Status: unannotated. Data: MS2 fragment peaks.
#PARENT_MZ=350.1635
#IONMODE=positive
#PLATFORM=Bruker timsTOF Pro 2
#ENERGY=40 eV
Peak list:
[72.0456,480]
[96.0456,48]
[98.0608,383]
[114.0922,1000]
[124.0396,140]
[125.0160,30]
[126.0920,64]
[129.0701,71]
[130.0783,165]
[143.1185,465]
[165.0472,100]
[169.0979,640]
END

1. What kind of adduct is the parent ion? [M+H]+
2. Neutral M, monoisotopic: 349.1557
3. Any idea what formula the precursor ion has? C18H25ClN3O2+
4. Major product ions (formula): 169.0979 C8H13N2O2+, 165.0472 C10H10Cl+, 143.1185 C7H15N2O+, 130.0783 C10H10+, 124.0396 C6H6NO2+, 114.0922 C6H12NO+, 98.0608 C5H8NO+, 72.0456 C3H6NO+
5. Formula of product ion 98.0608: C5H8NO+
6. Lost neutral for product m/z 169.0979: C10H12ClN
7. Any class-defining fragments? 125.0160 = chlorobenzyl
8. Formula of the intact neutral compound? C18H24ClN3O2
9. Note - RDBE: 8
10. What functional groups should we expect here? amide, urea, benzene ring, pyrrolidine, aryl chloride
11. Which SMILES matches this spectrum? CN(C)C(=O)C1CCN(C(=O)NC2CC(c3ccccc3Cl)C2)C1
